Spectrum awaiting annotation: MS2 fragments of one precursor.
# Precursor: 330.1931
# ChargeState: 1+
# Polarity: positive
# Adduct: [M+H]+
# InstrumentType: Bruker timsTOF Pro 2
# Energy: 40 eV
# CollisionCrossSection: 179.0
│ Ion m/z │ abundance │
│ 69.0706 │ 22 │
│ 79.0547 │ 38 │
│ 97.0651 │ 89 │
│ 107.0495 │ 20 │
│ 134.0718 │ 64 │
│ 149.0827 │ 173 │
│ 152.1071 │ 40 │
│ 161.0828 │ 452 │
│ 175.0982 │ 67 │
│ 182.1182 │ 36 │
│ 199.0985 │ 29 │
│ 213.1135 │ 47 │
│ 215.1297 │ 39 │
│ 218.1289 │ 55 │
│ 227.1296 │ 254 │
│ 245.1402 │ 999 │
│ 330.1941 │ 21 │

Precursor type [M+H]+; M(neutral) = 330.1931 - 1.0073 = 329.1858 Da.
For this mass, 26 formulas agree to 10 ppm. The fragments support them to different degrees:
C17H23N5O2 +2.0 ppm, 100%
C15H28N3O3P -3.1 ppm, 98%
C16H28ClN3O2 -3.6 ppm, 95%
C16H27NO6 +6.0 ppm, 79%
C15H22F3N5 +9.4 ppm, 83%
Assigned: C17H23N5O2; ppm error +2.0; rings + double bonds 9.
Here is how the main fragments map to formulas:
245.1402 C13H17N4O+, loss of C4H7NO
227.1296 C13H15N4+, loss of C4H9NO2
175.0982 C9H11N4+, loss of C8H13NO2
161.0828 C8H9N4+, loss of C9H15NO2
149.0827 C7H9N4+, loss of C10H15NO2
134.0718 C7H8N3+, loss of C10H16N2O2
97.0651 C6H9O+, loss of C11H15N5O
Give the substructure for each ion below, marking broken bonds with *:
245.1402 *C(O)C1CCN(c2nnc(C)c(C)c2C#N)CC1
227.1296 *C(*)C1CCN(c2nnc(C)c(C)c2C#N)CC1
149.0827 *N(*)c1nnc(C)c(C)c1C#N
134.0718 *c1nnc(C)c(C)c1C#N
The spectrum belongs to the C17H23N5O2 compound Cc1nnc(N2CCC(C(O)C(=O)NC3CC3)CC2)c(C#N)c1C.
